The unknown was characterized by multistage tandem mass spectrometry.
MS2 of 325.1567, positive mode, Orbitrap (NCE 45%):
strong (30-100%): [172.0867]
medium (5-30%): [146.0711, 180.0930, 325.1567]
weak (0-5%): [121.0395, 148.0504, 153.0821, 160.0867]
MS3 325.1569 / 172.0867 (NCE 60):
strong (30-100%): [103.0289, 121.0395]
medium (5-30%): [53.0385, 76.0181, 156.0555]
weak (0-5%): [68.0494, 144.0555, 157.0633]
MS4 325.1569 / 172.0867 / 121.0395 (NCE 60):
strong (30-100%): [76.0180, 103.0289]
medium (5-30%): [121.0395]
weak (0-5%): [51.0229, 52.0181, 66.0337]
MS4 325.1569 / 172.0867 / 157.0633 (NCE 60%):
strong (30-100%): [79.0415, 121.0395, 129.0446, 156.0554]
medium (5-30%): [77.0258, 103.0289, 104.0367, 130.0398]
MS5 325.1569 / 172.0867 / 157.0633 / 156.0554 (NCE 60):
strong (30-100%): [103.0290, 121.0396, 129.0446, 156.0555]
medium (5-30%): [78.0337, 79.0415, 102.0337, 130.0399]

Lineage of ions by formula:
C17H18FN6+, minus C7H8FN3 gives C10H10N3+, minus CH3 gives C9H7N3+, minus H gives C9H6N3+
In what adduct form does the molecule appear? [M+H]+
Chemical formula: C17H17FN6
Output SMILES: N#Cc1cccc(N2CCN(c3ncnc(C4CC4)c3F)CC2)n1
